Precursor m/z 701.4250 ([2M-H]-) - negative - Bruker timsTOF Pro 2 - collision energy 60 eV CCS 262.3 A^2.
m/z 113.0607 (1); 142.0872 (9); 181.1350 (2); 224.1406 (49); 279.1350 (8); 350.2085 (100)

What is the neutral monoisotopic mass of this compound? 351.2158
Formula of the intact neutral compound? C18H29N3O4
Please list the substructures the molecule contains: carboxylic acid, amide, urea, piperidine, pyrrolidine
Deduced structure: O=C(O)C(CNC(=O)C1CCCN(C(=O)N2CCCC2)C1)CC1CC1
